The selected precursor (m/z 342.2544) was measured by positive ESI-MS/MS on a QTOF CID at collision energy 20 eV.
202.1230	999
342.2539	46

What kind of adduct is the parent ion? [M+H]+. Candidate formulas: C21H31N3O (+1.2 ppm), C19H36NO2P (-3.6 ppm), C20H36ClNO (-4.2 ppm), C18H35N3OS (-8.7 ppm), C13H32FN5O4 (+9.6 ppm); 13 CHNOPSFCl formulas within 10 ppm. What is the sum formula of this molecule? C21H31N3O. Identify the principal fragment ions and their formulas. 202.1230 C13H16NO+. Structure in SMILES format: O=C(c1ccc(N2CCCCCC2)cc1)N(C1CCNCC1)C1CC1. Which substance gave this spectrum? 4-(azepan-1-yl)-N-cyclopropyl-N-(piperidin-4-yl)benzamide.
